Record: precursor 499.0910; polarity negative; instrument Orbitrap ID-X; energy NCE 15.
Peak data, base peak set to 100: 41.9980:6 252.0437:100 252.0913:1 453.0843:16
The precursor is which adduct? [M+HCOO]-. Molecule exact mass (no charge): 454.0923. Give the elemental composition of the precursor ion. C20H18F3N4O6S-. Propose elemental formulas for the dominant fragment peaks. 453.0843 C19H16F3N4O4S-; 41.9980 CNO-. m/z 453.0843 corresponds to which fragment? C19H16F3N4O4S-. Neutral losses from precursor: CH2O2 (formic acid from the adduct) to 453.0843. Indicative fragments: 41.9980 = cyanate. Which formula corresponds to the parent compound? C19H17F3N4O4S. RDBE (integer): 12. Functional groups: amide; sulfonamide; benzene ring; trifluoromethyl. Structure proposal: CN(C)S(=O)(=O)c1ccc(-c2nnc(C(=O)NCc3ccc(C(F)(F)F)cc3)o2)cc1. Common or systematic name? 5-[4-(DIMETHYLSULFAMOYL)PHENYL]-N-{[4-(TRIFLUOROMETHYL)PHENYL]METHYL}-1,3,4-OXADIAZOLE-2-CARBOXAMIDE.
